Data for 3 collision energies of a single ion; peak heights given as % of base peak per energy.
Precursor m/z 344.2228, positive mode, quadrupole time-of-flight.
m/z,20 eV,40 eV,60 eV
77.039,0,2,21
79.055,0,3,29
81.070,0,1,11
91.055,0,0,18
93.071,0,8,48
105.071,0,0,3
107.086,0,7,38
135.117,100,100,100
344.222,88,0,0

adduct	[M+H]+
fragments	135.117 C10H15+; 107.086 C8H11+; 93.071 C7H9+; 91.055 C7H7+; 81.070 C6H9+; 79.055 C6H7+; 77.039 C6H5+
formula	C21H29NO3
smiles	COc1ccc(CCC(=O)NC23CC4CC(CC(C4)C2)C3)cc1OC
